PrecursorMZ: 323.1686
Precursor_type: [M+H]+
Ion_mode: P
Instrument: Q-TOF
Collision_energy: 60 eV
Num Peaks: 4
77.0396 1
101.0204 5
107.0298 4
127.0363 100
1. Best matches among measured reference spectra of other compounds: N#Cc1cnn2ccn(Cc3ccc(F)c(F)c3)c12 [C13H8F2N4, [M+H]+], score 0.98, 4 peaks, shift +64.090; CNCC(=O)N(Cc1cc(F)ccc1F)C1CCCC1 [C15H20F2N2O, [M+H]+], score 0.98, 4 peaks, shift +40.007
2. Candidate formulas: C8H22ClF3N8 (+1.6 ppm), C16H20F2N4O (+2.5 ppm), C10H23ClN8O2 (-6.0 ppm), C15H22N4O4 (-8.6 ppm); 28 CHNOPSFCl formulas within 10 ppm
3. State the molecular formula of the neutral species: C16H20F2N4O
4. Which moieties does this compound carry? amide; tertiary amine; benzene ring; pyrazole; aryl fluoride
5. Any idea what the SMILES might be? CCN(CC(=O)Nc1c(C)n[nH]c1C)Cc1c(F)cccc1F
